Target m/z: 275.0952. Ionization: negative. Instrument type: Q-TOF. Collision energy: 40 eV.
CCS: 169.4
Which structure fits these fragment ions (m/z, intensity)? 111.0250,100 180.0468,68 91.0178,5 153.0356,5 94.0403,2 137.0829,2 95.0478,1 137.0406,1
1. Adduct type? [M-H]-
2. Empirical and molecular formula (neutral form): C13H13FN4O2
3. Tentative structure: CC1c2nncn2CCN1C(=O)c1cccc(F)c1O
